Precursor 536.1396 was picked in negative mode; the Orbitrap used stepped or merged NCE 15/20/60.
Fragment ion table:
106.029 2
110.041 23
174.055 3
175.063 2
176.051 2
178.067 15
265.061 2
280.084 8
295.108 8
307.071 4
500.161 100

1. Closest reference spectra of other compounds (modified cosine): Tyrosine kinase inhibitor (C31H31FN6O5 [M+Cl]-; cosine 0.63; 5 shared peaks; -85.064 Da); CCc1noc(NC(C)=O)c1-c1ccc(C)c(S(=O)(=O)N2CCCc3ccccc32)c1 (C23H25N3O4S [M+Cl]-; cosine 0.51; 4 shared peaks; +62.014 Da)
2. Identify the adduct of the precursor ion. [M+Cl]-
3. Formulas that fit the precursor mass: C28H24FN3O5 (+0.4 ppm), C18H35Cl2F2NO8 (-1.2 ppm), C29H28FN3S2 (-1.3 ppm), C14H26F6N7O4P (+2.8 ppm), C19H31Cl2F2N5O4 (-3.8 ppm); 175 CHNOPSFCl formulas within 5 ppm
4. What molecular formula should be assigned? C28H24FN3O5
5. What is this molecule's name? Cabozantinib
6. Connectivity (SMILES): COc1cc2nccc(Oc3ccc(NC(=O)C4(C(=O)Nc5ccc(F)cc5)CC4)cc3)c2cc1OC
